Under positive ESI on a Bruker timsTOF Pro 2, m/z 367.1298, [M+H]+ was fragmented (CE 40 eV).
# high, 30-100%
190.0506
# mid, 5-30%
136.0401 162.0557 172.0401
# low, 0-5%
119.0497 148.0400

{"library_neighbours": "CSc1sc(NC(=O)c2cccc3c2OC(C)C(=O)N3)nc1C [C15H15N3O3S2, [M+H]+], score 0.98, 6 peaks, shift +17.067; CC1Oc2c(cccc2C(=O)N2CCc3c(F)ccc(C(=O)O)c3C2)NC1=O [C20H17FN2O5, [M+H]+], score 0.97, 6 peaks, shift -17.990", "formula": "C20H18N2O5", "fragments": "190.0506 C10H8NO3+; 172.0401 C10H6NO2+; 162.0557 C9H8NO2+; 136.0401 C7H6NO2+; 119.0497 C8H7O+", "rdbe": "13", "smiles": "CC1Oc2c(cccc2C(=O)N2CCc3cccc(C(=O)O)c3C2)NC1=O"}
